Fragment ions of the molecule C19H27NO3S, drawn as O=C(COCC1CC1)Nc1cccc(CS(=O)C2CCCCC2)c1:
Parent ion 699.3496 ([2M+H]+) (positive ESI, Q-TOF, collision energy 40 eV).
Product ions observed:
(164.071, 679) C9H10NO2+; (196.043, 545) C9H10NO2S+; (214.054, 243) C9H12NO3S+; (218.117, 496) C13H16NO2+; (268.101, 1000) C13H18NO3S+
(296.131, 186) C15H22NO3S+; (350.178, 899) C19H28NO3S+
Ion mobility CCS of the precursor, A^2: 269.6
